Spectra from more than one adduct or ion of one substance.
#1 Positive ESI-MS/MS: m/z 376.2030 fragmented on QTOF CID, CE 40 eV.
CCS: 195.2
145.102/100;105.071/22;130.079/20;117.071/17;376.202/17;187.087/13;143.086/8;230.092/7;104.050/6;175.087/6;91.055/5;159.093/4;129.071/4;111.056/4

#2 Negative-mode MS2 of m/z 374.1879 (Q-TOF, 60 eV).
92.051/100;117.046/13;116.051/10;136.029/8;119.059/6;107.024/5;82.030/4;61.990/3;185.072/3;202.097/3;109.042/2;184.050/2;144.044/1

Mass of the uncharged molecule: 375.1957 from 376.2030 as [M+H]+; 375.1952 from 374.1879 as [M-H]-.
{"formula": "C23H25N3O2", "fragments": "from the [M-H]- precursor, 136.029 C6H4N2O2-; 116.051 C8H6N-; 107.024 C5H3N2O-; 92.051 C6H6N-; 82.030 C4H4NO-", "smiles": "Cc1ccc(C(C(=O)NCc2cc(=O)n(-c3ccccc3)n2C)C2CC2)cc1"}
